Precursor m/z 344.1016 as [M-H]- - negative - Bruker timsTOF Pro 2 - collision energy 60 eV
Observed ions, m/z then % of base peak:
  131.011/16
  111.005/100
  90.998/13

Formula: C18H14F3N3O
Smiles: Cc1ccc(-n2nc(C)cc2NC(=O)c2c(F)cc(F)cc2F)cc1
